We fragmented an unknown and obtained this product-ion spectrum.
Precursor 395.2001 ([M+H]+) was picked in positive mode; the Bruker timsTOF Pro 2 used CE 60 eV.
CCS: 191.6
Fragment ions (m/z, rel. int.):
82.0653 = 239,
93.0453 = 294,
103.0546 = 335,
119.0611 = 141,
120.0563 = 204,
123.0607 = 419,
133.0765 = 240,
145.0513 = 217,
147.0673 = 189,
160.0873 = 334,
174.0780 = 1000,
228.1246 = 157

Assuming [M+H]+, subtracting the adduct gives 395.2001 - 1.0073 = 394.1928 Da for the neutral.
86 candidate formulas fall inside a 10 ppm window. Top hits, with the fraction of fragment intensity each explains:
C18H24F2N6O2 -0.1 ppm, 100%
C20H30N2O4S +0.5 ppm, 100%
C19H28FN4O2P -1.4 ppm, 100%
C21H23FN6O +2.8 ppm, 100%
Spectrum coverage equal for C21H23FN6O and C18H24F2N6O2. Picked C21H23FN6O, +2.8 ppm, RDBE 13.
Interpretation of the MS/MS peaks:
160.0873 C9H10N3+, loss of C12H14FN3O
133.0765 C8H9N2+, loss of C13H15FN4O
123.0607 C8H8F+, loss of C13H16N6O
103.0546 C8H7+, loss of C13H17FN6O
82.0653 C5H8N+, loss of C16H16FN5O
Structure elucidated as O=C(NCCc1ccccc1F)C1CCN(c2cncc(-n3cccn3)n2)CC1; its formula is C21H23FN6O.
